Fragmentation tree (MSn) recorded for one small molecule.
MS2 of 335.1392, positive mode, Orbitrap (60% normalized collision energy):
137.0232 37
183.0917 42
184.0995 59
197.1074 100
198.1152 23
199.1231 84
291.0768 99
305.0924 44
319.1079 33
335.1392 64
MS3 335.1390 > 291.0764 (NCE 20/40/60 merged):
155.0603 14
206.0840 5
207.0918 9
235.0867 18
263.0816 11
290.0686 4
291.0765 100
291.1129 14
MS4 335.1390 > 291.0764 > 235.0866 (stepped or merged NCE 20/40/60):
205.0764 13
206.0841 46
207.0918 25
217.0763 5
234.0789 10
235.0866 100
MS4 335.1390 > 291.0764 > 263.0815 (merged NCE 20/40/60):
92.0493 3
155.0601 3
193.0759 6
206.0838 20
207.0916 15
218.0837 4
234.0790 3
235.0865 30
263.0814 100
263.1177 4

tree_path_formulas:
C20H19N2O3+ -(C3H8)-> C17H11N2O3+ -(C2O2)-> C15H11N2O+
C20H19N2O3+ -(C3H8)-> C17H11N2O3+ -(CO)-> C16H11N2O2+
Adduct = [M+H]+
Formula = C20H18N2O3
Class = Organoheterocyclic compounds / Benzopyrans
Smiles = CC(C)c1oc2cc(O)ccc2c(=O)c1-c1nc2ccccc2n1C
